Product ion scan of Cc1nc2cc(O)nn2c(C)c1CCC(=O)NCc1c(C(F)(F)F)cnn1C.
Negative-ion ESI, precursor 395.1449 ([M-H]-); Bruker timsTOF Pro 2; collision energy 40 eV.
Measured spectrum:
mz,intensity,formula
102.016,15,
122.023,100,
132.056,15,C7H6N3-
133.041,3,C7H5N2O-
149.033,60,C5H4F3N2-
160.047,3,
160.051,24,C8H6N3O-
161.071,5,C9H9N2O-
162.067,39,C8H8N3O-
174.068,28,C9H8N3O-
180.058,47,C8H7FN3O-
188.083,3,C10H10N3O-
190.098,33,C10H12N3O-
200.062,5,
216.078,40,C11H10N3O2-
335.125,6,C15H14F3N6-
CCS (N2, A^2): 185.3
